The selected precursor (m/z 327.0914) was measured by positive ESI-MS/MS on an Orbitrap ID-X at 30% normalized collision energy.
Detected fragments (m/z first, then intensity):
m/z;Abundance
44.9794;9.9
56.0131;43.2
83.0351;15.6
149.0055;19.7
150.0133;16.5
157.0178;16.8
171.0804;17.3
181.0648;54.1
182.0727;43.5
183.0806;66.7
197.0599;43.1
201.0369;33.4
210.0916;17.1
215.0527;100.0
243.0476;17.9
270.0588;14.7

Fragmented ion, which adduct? [M+H]+. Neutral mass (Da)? 326.0837. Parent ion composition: C16H15N4O2S+. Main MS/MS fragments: 215.0527 C13H11OS+, 197.0599 C13H9O2+, 183.0806 C13H11O+, 182.0727 C13H10O+, 181.0648 C13H9O+. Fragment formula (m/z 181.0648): C13H9O+. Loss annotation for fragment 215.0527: C3H4N4O. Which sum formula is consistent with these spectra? C16H14N4O2S. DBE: 12. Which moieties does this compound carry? ketone, thioether, benzene ring. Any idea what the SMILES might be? Cn1nnnc1SCC(=O)c1ccc(Oc2ccccc2)cc1.
